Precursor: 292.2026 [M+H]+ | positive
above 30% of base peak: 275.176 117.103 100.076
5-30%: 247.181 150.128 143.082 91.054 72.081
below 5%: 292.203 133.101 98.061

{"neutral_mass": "291.1947", "formula": "C16H25N3O2", "fragments": "275.176 C16H23N2O2+; 117.103 C5H13N2O+; 100.076 C5H10NO+", "diagnostic_ions": "91.054 = benzyl/tropylium", "smiles": "C(C)(CCc1ccccc1)NC(=O)NCC(C)(C)C(N)=O", "instrument": "Bruker timsTOF Pro 2", "collision_energy": "20 eV", "ccs": "167.6"}
